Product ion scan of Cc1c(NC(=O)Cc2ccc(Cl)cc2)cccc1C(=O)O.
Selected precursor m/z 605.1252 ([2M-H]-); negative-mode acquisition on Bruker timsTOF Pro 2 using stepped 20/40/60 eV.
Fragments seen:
major (over 30%): 302.058 / 258.069 | moderate (5 to 30%): 125.016 | minor (up to 5%): 176.036
